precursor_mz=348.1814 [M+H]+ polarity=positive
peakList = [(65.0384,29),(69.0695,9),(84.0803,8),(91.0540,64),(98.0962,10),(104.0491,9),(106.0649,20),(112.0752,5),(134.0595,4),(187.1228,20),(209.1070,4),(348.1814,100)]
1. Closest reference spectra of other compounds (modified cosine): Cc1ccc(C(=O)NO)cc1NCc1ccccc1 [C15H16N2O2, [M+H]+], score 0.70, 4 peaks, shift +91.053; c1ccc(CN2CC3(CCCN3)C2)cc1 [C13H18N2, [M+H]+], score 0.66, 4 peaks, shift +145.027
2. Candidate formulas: C20H29NS2 (-0.1 ppm), C12H25N7O3S (+0.5 ppm), C20H21N5O (-1.4 ppm), C9H26FN7O4S (-2.8 ppm), C9H23F2N7O5 (+3.6 ppm); 20 CHNOPSFCl formulas within 5 ppm
3. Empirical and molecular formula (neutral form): C20H21N5O
4. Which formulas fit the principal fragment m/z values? 112.0752 C6H10NO+, 91.0540 C7H7+, 84.0803 C5H10N+, 69.0695 C5H9+, 65.0384 C5H5+
5. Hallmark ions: 91.0540 = benzyl/tropylium; 84.0803 = tetrahydropyridinium (piperidine type)
6. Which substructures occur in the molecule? amide, benzene ring, pyridine, piperidine
7. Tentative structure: c1cccc(Cn2nnc(C(=O)N3CCCCC3)c2-c2ccncc2)c1
8. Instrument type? Orbitrap ID-X, MSn scans merged into one pseudo-MS2
9. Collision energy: merged NCE 20/40/45/60
